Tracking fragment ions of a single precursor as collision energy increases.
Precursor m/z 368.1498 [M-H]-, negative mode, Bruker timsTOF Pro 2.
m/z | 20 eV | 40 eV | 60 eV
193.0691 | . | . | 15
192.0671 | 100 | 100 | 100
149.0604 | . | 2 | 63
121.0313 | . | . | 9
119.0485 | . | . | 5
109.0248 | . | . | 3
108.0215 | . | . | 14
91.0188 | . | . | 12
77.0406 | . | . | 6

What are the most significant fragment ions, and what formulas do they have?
192.0671 C10H10NO3-; 149.0604 C9H9O2-; 108.0215 C6H4O2-; 91.0188 C6H3O-
What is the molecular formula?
C21H23NO5
Candidate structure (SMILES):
CCC(CNC(=O)c1ccc2c(c1)OCCCO2)(C(=O)O)c1ccccc1
Structure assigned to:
2-{[(3,4-dihydro-2H-1,5-benzodioxepin-7-yl)formamido]methyl}-2-phenylbutanoic acid
